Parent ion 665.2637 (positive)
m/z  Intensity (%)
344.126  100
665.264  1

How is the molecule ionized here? [2M+Na]+
State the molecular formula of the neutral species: C20H19NO3
Assign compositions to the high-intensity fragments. 344.126 C20H19NNaO3+
Instrument: Bruker timsTOF Pro 2
CE: 20 eV
Collision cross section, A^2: 247.2
